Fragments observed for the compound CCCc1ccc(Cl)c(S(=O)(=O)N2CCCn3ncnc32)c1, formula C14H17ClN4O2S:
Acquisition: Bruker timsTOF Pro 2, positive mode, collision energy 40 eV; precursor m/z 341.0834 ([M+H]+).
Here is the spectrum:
82.0407/38, 84.0564/30, 96.0566/60
97.0640/110, 109.0518/115, 123.0672/999
124.0750/909, 248.0832/22, 249.0909/45
277.1220/22, 341.0841/60
